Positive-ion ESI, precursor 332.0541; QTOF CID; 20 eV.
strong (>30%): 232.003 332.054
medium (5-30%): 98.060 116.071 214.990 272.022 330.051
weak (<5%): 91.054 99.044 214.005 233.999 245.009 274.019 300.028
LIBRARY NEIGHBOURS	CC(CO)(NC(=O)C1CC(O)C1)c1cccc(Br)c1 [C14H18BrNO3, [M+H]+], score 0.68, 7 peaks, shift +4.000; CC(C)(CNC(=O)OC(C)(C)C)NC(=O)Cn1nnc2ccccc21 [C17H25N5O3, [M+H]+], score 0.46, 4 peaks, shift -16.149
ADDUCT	[M+H]+
CANDIDATE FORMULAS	C12H11F6NOS (+0.8 ppm), C10H8F3N7OS (+1.5 ppm), C13H15Cl2N3O3 (-6.7 ppm), C10H5F4N7O2 (+8.3 ppm); 87 CHNOPSFCl formulas within 10 ppm
FORMULA	C10H8F3N7OS
SMILES	C(OC)c1nnc(Sc2cc(C(F)(F)F)nc3ncnn23)[nH]1
